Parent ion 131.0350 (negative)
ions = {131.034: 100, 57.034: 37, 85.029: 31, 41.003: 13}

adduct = [M-H]-
candidate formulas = C5H8O4 (+0.1 ppm)
formula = C5H8O4
neutral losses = CH2O2 (formic acid (or H2O + CO)) to 85.029
smiles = O=C(O)C1(O)CCOC1
instrument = Orbitrap ID-X
collision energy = stepped or merged NCE 20/30/60
